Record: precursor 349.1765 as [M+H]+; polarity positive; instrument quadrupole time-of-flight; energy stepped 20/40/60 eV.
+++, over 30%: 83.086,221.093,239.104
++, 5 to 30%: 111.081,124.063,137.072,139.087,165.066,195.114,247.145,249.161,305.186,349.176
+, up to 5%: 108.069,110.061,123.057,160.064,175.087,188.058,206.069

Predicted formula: C18H24N2O5
Substructures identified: carboxylic acid, amide, methoxy, benzene ring
Annotation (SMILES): COc1ccc(NC(=O)C(C)C(=O)O)cc1NC(=O)C1CCCCC1
